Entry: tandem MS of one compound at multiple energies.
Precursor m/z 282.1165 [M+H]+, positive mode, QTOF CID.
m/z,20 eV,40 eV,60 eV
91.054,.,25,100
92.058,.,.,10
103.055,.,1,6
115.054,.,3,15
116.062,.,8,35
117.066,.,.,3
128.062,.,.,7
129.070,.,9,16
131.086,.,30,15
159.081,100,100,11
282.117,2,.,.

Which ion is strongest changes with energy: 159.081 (C11H11O+) at the low end, 91.054 (C7H7+) at the high end.
Fragment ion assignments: 159.081 C11H11O+, 131.086 C10H11+, 129.070 C10H9+, 116.062 C9H8+, 115.054 C9H7+, 91.054 C7H7+. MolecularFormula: C14H19NO3S. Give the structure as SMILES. CS(=O)(=O)CCNC(=O)c1ccc2c(c1)CCCC2.
